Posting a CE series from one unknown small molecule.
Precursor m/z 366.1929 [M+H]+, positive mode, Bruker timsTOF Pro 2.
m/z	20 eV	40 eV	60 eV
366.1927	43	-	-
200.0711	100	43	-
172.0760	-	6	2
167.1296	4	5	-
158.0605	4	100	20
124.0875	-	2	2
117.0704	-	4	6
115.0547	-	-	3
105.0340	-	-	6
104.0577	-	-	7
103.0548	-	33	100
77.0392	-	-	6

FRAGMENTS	200.0711 C12H10NO2+, 158.0605 C10H8NO+
FORMULA	C20H23N5O2
SMILES	c1ccccc1-c1cnc(CCC(=O)N2CCN(c3cnn(C)c3)CC2)o1
NAME	1-[4-(1-methyl-1H-pyrazol-4-yl)piperazin-1-yl]-3-(5-phenyl-1,3-oxazol-2-yl)propan-1-one
